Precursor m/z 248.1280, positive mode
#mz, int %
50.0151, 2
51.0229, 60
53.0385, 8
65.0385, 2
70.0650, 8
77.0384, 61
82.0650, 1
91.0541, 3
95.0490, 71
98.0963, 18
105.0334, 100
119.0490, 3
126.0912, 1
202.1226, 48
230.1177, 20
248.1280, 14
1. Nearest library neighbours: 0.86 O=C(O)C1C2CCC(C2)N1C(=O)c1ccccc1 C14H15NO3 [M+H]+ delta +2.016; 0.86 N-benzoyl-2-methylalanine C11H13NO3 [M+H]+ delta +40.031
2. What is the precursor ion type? [M+H]+
3. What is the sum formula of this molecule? C14H17NO3
4. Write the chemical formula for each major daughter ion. 202.1226 C13H16NO+, 105.0334 C7H5O+, 95.0490 C6H7O+, 77.0384 C6H5+, 51.0229 C4H3+
5. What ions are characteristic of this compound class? 105.0334 = benzoyl, 77.0384 = phenyl
6. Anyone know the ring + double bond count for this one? 7
7. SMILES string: N1(C(=O)c2ccccc2)CCCC(C)(C(=O)O)C1
8. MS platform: Orbitrap ID-X, MSn scans merged into one pseudo-MS2
9. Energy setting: stepped or merged NCE 20/30/40/60
